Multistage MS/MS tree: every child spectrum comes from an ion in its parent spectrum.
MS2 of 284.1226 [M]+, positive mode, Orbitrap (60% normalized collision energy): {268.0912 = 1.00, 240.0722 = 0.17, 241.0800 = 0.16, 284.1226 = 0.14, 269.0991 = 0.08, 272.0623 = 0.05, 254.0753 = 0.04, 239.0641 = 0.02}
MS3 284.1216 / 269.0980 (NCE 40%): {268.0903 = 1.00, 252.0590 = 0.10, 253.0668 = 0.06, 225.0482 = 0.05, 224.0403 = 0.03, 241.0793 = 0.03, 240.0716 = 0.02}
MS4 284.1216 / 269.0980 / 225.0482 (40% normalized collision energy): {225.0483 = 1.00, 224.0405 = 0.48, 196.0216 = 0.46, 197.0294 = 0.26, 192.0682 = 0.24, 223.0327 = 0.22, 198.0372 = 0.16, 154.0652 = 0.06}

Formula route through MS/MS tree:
C16H18N3S+, minus CH3 gives C15H15N3S+, minus C2H6N gives C13H9N2S+
State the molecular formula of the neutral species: C16H18N3S+
Class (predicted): Organoheterocyclic compounds > Benzothiazines
Annotated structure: CN(C)c1ccc2nc3ccc(=[N+](C)C)cc-3sc2c1
Chemical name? 3-N,3-N,7-N,7-N-tetramethylphenothiazin-5-ium-3,7-diamine
